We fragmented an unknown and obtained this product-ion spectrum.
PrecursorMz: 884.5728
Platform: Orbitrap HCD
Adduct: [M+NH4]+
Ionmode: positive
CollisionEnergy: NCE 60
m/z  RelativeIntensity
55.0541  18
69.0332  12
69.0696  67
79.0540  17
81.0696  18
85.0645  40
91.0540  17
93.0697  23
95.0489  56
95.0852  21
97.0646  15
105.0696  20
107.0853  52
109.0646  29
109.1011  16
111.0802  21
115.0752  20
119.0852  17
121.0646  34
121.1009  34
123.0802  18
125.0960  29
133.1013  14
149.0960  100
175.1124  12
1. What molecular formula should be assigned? C47H78O14
2. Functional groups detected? carboxylic acid; ketone; alcohol; methoxy
3. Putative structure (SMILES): COC1CCC(OC2CC(C3(C)CCC4(CC(O)C(C)C(C(C)C=C(C)C(=O)C(C)CC(C)C(=O)O)O4)O3)OC3(OC(C4OC(O)(CO)C(C)CC4C)CC3C)C2C)OC1C
4. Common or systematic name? Dianemycin
5. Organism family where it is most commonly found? Streptomycetaceae
